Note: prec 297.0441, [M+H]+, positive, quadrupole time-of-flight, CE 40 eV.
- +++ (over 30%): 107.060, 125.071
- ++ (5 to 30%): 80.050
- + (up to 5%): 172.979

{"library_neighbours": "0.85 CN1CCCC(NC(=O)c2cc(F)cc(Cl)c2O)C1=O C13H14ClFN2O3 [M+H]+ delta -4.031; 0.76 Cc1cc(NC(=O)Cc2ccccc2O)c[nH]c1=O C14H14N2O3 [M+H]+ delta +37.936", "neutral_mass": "296.0364", "formula": "C13H10ClFN2O3", "smiles": "Cc1cc(NC(=O)c2cc(F)cc(Cl)c2O)c[nH]c1=O"}
